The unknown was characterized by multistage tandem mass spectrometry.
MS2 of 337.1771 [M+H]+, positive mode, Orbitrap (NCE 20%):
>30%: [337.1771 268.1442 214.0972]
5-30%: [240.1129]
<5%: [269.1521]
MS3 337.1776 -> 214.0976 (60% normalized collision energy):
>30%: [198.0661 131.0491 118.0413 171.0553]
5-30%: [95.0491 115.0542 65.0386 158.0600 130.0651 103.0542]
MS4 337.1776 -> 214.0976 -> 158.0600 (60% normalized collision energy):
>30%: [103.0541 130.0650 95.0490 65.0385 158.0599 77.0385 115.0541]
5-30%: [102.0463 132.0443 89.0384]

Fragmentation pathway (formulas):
C18H21N6O+ -(C6H9N3)-> C12H12N3O+ -(C2H4N2)-> C10H8NO+
1. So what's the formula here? C18H20N6O
2. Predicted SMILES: COc1ccccc1-c1ccc(N2CCC(n3ccnn3)CC2)nn1
